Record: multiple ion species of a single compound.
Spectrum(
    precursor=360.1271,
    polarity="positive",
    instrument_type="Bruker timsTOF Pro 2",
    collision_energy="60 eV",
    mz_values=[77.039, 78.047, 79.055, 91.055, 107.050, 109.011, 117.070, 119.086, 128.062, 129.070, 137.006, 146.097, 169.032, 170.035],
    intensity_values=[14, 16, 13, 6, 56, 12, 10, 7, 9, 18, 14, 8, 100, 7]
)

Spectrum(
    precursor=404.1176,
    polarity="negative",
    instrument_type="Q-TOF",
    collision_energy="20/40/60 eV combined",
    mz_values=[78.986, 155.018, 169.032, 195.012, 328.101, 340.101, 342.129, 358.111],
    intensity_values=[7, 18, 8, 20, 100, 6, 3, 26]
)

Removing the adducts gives 359.1198 from 360.1271 as [M+H]+; 359.1194 from 404.1176 as [M+HCOO]-.
Formula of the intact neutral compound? C19H21NO4S. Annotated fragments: from the [M+H]+ precursor, 169.032 C8H9O2S+; 137.006 C7H5OS+; 129.070 C10H9+; 78.047 C6H6+; 77.039 C6H5+. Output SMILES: CS(=O)(=O)c1ccccc1CC(=O)N1CCc2ccccc2C1CO.
